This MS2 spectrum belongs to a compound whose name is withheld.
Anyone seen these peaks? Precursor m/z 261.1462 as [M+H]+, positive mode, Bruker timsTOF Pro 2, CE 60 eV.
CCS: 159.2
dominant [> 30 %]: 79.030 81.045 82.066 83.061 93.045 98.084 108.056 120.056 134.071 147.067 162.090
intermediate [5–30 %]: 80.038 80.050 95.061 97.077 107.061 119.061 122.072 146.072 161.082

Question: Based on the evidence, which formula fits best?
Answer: C12H16N6O
Question: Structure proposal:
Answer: N1(C)CCN(c2cnccn2)CC1c1nc(C)no1
